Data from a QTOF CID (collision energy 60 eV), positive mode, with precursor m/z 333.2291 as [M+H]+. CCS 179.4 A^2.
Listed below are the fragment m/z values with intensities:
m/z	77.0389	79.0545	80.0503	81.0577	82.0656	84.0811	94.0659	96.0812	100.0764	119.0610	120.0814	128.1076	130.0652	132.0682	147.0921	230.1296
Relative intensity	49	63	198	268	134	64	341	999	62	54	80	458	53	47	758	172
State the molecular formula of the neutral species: C18H28N4O2. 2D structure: COC1CC(CN(C)C(=O)c2cc(N3CCCC3)ccn2)N(C)C1.
